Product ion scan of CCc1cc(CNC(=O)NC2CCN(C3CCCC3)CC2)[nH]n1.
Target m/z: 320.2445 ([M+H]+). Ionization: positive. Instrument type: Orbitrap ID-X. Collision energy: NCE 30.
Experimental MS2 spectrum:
strong (>30%): 195.1490 [C11H19N2O+]
medium (5-30%): 109.0760 [C6H9N2+] 126.1025 [C6H12N3+] 127.0865 [C6H11N2O+] 152.1434 [C10H18N+] 169.1700 [C10H21N2+]
weak (<5%): 84.0807 [C5H10N+] 320.2442 [C17H30N5O+]
